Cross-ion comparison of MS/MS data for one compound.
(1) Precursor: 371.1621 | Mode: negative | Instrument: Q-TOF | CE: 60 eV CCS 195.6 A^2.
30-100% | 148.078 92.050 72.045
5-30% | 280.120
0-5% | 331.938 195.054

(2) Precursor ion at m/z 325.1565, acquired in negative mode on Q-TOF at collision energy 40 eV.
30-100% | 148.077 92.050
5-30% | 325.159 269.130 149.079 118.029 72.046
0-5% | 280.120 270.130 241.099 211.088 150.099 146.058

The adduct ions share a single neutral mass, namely 326.1639 from 371.1621 as [M+HCOO]-, 326.1638 from 325.1565 as [M-H]-.
Question: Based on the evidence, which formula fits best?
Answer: C19H22N2O3
Question: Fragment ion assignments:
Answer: from the [M+HCOO]- precursor, 148.078 C9H10NO-, 92.050 C6H6N-, 72.045 C3H6NO-
Question: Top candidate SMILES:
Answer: CCOCc1cccc(NC(=O)c2cccc(NC(=O)CC)c2)c1
Question: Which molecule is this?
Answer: N-[3-(ethoxymethyl)phenyl]-3-propanamidobenzamide
